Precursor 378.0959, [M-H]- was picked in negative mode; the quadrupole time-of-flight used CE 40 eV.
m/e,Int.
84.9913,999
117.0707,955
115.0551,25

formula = C19H16F3NO4
fragments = 117.0707 C9H9-; 84.9913 CF3O-
smiles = O=C(O)C1CN(C(=O)c2ccccc2OC(F)(F)F)CC1c1ccccc1
